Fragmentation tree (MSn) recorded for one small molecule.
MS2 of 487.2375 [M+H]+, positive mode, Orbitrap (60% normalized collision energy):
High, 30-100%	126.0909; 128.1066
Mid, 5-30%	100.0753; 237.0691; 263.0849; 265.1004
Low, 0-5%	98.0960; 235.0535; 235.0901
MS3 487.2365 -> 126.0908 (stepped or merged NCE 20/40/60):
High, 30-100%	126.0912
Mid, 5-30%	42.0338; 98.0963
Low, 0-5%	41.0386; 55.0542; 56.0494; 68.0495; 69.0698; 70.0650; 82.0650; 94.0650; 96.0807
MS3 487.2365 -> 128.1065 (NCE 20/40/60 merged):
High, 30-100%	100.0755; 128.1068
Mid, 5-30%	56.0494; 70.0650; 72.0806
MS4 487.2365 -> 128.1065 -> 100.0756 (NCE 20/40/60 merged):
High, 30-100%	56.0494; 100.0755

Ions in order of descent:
C25H35N4O4S+ -(C18H23N3O3S)-> C7H12NO+
C25H35N4O4S+ -(C18H21N3O3S)-> C7H14NO+ -(C2H4)-> C5H10NO+
Predicted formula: C25H34N4O4S
Structure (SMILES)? C(=O)(CSc1nc(=O)n(CCCN2CCOCC2)c2c1CCCC2)Nc1cc(C)ccc1OC
